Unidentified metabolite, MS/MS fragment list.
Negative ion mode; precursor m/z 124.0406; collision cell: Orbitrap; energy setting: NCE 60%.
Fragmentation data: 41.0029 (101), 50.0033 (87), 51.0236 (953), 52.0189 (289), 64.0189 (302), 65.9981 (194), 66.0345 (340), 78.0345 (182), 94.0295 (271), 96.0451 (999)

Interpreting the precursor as [M-H]- gives M = 124.0406 + 1.0073, i.e. 125.0479 Da.
C6H7NO2 is the only composition matching at 5 ppm (delta +1.6 ppm, RDBE 4).
Reading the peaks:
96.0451 C5H6NO-, loss of carbon monoxide (CO)
94.0295 C5H4NO-, loss of formaldehyde (CH2O)
78.0345 C5H4N-, loss of CH2O2
66.0345 C4H4N-, loss of C2H2O2
64.0189 C4H2N-, loss of C2H4O2
Substructures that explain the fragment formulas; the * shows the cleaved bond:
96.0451 *c1ccc(O)cn1
94.0295 *c1ccc(O)cn1
78.0345 *c1ccc(*)nc1
Biosynthetic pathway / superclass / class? Alkaloids > Nicotinic acid alkaloids > Pyridine alkaloids
What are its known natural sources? Codonopsis pilosula
Structure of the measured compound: 6-(hydroxymethyl)pyridin-3-ol, C6H7NO2, OCc1ccc(O)cn1.
